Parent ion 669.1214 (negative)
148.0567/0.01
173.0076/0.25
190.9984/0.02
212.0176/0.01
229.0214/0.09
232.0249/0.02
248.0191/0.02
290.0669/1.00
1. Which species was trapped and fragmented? [2M-H]-
2. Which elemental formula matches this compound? C13H15F2NO5S
3. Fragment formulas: 290.0669 C12H14F2NO3S-, 173.0076 C7H6FO2S-
4. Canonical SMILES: Cc1cc(S(=O)(=O)N2CCOCC2CC(=O)O)c(F)cc1F
5. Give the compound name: 2-[4-(2,4-difluoro-5-methylbenzenesulfonyl)morpholin-3-yl]acetic acid
6. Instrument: Bruker timsTOF Pro 2
7. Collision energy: 60 eV
8. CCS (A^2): 227.2
